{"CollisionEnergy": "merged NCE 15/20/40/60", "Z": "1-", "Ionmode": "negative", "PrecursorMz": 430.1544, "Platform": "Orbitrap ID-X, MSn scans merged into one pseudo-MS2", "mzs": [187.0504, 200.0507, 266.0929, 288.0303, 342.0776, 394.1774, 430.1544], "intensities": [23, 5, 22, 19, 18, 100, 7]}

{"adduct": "[M+Cl]-", "candidate_formulas": "C16H30ClF4NO3 (-0.1 ppm), C22H25N3O4 (+1.2 ppm), C15H22F5N7 (-1.7 ppm), C19H29ClF3NO2 (+2.8 ppm), C18H29F3NO3P (+3.2 ppm); 41 CHNOPSFCl formulas within 5 ppm", "formula": "C22H25N3O4", "precursor_ion": "C22H25ClN3O4-", "fragments": "394.1774 C22H24N3O4-, 266.0929 C15H12N3O2-", "smiles": "CCOC1CC(NC(=O)c2cccc(NC(=O)c3cccnc3)c2)C12CCCO2"}
